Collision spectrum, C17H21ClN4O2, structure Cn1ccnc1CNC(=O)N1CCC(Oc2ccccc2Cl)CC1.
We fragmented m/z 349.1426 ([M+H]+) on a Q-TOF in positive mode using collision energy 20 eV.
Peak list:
- Tall: 138.0670 [C6H8N3O+] / 212.0846 [C11H15ClNO+]
- Medium: 95.0607 [C5H7N2+]
- Short: 349.1431 [C17H22ClN4O2+]
Ion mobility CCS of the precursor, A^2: 180.4
